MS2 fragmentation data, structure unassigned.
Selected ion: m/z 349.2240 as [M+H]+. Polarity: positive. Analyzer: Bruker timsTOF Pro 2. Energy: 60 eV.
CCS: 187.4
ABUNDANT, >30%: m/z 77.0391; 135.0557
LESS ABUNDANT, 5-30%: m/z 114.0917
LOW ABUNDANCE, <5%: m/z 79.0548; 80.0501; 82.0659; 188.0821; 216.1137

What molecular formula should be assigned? C18H28N4O3. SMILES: COCC1(C(N)=O)CCCN1C(=O)c1cc(C2CC2)n(C(C)(C)C)n1.
